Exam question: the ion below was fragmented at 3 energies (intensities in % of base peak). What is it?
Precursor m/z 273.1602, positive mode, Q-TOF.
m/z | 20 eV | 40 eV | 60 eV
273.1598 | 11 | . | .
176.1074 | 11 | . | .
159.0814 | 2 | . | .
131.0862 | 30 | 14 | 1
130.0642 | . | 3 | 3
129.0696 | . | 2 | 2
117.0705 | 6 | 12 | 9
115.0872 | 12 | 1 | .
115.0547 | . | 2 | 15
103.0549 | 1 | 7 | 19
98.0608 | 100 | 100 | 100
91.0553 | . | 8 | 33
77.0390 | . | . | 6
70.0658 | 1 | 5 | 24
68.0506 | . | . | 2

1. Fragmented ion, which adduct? [M+H]+
2. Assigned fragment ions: 176.1074 C11H14NO+; 131.0862 C10H11+; 117.0705 C9H9+; 115.0872 C5H11N2O+; 115.0547 C9H7+; 103.0549 C8H7+; 98.0608 C5H8NO+; 91.0553 C7H7+
3. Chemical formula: C16H20N2O2
4. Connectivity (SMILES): N1(C)CC(NC(=O)C2(c3ccccc3)CCC2)CC1=O
5. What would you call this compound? N-(1-methyl-5-oxopyrrolidin-3-yl)-1-phenylcyclobutane-1-carboxamide
